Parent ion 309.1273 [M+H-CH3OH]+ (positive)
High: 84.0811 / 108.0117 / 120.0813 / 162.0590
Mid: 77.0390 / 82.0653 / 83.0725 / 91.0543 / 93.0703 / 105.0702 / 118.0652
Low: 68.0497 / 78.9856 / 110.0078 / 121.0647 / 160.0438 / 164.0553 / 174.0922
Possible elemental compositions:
C16H24N2O4S (+1.6 ppm), C17H25FN2S2 (+5.6 ppm), C12H17F5N6 (+8.1 ppm); 58 CHNOPSFCl formulas within 10 ppm
Give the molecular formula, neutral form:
C16H24N2O4S
Precursor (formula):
C15H21N2O3S+
Annotated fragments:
162.0590 C6H12NO2S+, 120.0813 C8H10N+, 108.0117 C2H6NO2S+, 93.0703 C7H9+, 84.0811 C5H10N+
Calc. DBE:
6
Annotation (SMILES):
COCc1ccccc1CNC(=O)C1CCN(S(C)(=O)=O)CC1
Which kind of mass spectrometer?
Bruker timsTOF Pro 2
CE:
40 eV
Collision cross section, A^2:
162.8
